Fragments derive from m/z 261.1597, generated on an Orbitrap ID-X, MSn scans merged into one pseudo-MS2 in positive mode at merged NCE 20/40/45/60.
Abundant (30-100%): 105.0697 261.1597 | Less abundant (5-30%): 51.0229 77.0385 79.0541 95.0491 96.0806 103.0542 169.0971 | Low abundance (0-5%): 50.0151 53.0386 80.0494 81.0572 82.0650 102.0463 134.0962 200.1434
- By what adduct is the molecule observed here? [M+H]+
- What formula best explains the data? C15H20N2O2
- Parent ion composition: C15H21N2O2+
- Assign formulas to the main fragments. 105.0697 C8H9+, 103.0542 C8H7+, 95.0491 C6H7O+, 79.0541 C6H7+, 51.0229 C4H3+
- Diagnostic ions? 77.0385 = phenyl
- Any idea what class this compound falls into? Organoheterocyclic compounds / Azaspirodecane derivatives
- Exam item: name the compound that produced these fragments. fenspiride
- Canonical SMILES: C1CN(CCc2ccccc2)CCC12CNC(=O)O2
